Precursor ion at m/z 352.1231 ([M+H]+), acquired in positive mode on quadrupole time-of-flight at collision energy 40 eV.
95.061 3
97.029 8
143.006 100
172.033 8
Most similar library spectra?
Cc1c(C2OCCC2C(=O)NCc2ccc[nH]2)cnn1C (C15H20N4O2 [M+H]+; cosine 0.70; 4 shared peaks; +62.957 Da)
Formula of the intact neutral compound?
C17H19ClFN3O2
Identify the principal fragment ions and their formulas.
172.033 C8H8ClFN+; 143.006 C7H5ClF+
Groups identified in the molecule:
secondary amine; benzene ring; aryl fluoride; aryl chloride
Tentative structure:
C1(c2nc(C3CC3)no2)OCCC1CNCc1cccc(Cl)c1F
